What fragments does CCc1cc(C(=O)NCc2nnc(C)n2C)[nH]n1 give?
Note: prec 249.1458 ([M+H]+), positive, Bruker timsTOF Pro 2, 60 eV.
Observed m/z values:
Intense: 123.0558 98.0720
Moderate: 110.0720 108.0325
Faint: 80.0374 67.0299
CCS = 161.5
